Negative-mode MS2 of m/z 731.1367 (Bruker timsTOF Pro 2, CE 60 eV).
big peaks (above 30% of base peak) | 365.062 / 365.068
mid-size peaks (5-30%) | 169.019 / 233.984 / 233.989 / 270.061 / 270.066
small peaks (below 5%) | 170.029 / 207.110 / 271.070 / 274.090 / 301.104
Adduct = [2M-H]-
Formula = C16H18N2O4S2
Fragments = 233.989 C7H8NO4S2-; 170.029 C7H8NO2S-
Smiles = CNS(=O)(=O)c1cccc(S(=O)(=O)Nc2ccc3c(c2)CCC3)c1
